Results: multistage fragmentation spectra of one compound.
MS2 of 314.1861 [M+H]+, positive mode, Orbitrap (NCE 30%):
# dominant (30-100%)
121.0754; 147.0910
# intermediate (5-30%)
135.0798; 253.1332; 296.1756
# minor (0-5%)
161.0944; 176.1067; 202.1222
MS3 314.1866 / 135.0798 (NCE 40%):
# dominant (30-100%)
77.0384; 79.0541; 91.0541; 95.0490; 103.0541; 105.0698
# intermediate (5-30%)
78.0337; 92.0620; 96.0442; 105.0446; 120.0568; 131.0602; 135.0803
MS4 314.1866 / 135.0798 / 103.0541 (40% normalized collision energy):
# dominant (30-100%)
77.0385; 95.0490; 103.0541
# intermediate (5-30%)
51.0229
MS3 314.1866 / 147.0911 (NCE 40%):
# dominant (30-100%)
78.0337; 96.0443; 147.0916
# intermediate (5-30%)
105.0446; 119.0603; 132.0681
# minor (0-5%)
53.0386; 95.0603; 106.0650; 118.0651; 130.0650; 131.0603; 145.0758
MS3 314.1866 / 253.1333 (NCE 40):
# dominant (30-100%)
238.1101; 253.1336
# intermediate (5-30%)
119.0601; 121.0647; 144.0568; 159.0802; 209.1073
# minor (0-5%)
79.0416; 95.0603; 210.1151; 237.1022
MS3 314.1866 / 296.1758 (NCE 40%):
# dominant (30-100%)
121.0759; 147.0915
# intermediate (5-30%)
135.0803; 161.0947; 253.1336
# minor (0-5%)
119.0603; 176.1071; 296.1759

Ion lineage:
C18H24N3O2+, minus C9H13N3O gives C9H11O+, minus CH4O gives C8H7+
C18H24N3O2+, minus C9H13NO2 gives C9H11N2+
C18H24N3O2+, minus C2H7NO gives C16H17N2O+
C18H24N3O2+, minus H2O gives C18H22N3O+
Elemental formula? C18H23N3O2. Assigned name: 1-(4-METHOXYPHENYL)-2-[4-(PYRIDIN-2-YL)PIPERAZIN-1-YL]ETHAN-1-OL. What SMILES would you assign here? c1cc(OC)ccc1C(O)CN1CCN(c2ccccn2)CC1.
